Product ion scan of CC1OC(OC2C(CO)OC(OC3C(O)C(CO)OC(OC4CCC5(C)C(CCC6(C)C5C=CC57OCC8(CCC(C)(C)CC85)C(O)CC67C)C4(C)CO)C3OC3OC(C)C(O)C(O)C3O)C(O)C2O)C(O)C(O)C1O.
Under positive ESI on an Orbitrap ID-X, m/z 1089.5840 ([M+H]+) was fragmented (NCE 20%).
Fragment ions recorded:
75.044:17 85.028:46 111.044:19 129.054:75 145.049:17 147.065:66 273.097:26 293.123:39 309.118:56 419.332:21 437.342:100 455.352:47
